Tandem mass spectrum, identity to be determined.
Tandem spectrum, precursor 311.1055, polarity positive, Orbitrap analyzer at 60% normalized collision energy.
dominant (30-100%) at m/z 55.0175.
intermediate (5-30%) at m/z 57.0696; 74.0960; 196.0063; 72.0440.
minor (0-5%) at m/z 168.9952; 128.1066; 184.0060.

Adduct [M+H]+ -> M = 311.1055 - 1.0073 = 310.0982 Da
5 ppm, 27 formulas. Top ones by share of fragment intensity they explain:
C12H20F2N2OS2 -0.9 ppm, 100%
C9H19ClN6O2S +1.1 ppm, 100%
C14H18N2O4S -1.6 ppm, 100%
Candidate C14H18N2O4S preferred (-1.6 ppm, RDBE 7); candidates such as C12H20F2N2OS2 achieve the same coverage only with more heteroatom kinds.
Given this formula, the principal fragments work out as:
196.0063 C8H6NO3S+, loss of C6H13NO
74.0960 C4H12N+, loss of C10H7NO4S
72.0440 C3H6NO+, loss of C11H13NO3S
57.0696 C4H9+, loss of C10H10N2O4S; butyl cation
55.0175 C3H3O+, loss of C11H16N2O3S
Q: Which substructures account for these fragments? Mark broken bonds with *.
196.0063 *CN1C(=O)c2ccccc2S1(=O)=O
74.0960 *NCC(C)C
57.0696 *CC(C)C
55.0175 *CCC(*)=O
Match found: C14H18N2O4S / CC(C)CNC(=O)CCN1C(=O)c2ccccc2S1(=O)=O
